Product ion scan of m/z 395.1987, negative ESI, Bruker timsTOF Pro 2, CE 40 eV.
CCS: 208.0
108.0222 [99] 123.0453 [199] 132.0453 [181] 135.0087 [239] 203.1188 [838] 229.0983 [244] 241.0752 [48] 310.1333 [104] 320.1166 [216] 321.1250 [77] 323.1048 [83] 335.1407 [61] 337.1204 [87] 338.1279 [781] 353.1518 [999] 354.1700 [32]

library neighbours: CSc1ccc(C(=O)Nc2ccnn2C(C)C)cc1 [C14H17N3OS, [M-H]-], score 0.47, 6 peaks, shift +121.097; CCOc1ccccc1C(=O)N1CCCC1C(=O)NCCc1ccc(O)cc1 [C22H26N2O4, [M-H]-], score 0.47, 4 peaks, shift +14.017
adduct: [M-H]-
formula: C23H28N2O4
precursor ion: C23H27N2O4-
neutral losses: C3H6 (propene) to 353.1518
groups: amide; methoxy; benzene ring
smiles: COc1ccc(C(=O)Nc2cc(C(=O)NCC3CC3)ccc2C)c(OC(C)C)c1
name: N-{5-[(cyclopropylmethyl)carbamoyl]-2-methylphenyl}-4-methoxy-2-(propan-2-yloxy)benzamide
